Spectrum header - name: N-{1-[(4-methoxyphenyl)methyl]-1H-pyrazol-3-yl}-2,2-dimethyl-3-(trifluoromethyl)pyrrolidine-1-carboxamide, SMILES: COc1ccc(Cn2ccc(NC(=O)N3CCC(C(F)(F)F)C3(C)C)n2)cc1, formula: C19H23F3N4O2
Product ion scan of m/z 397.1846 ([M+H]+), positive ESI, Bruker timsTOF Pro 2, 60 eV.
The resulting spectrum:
strong (> 30 %): [121.0652]
medium (5–30 %): [77.0389	91.0546	78.0463]
weak (≤ 5 %): [106.0416]
CCS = 194.2
